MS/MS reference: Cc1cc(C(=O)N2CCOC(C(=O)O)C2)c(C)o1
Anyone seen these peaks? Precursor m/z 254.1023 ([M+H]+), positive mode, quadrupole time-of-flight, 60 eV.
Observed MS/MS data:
```text
81.035 37 [C5H5O+]
86.060 3 [C4H8NO+]
95.050 8 [C6H7O+]
123.045 100 [C7H7O2+]
```
Collision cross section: 152.4
